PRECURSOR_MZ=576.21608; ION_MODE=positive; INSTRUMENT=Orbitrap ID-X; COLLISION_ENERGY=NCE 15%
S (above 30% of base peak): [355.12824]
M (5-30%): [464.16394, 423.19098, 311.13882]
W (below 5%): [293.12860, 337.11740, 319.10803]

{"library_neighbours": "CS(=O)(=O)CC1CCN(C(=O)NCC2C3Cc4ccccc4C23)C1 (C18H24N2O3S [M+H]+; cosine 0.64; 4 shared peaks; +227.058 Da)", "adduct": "[M+H]+", "formula": "C31H33N3O6S", "precursor_ion": "C31H34N3O6S+", "fragments": "464.16394 C25H26N3O4S+; 337.11740 C19H17N2O4+; 311.13882 C18H19N2O3+; 293.12860 C18H17N2O2+", "class": "Benzenoids > Benzene and substituted derivatives > Benzenesulfonamides", "smiles": "COc1cc(C(=O)NS(=O)(=O)c2ccccc2C)ccc1Cc1cn(C)c2ccc(NC(=O)OC3CCCC3)cc12", "name": "zafirlukast"}
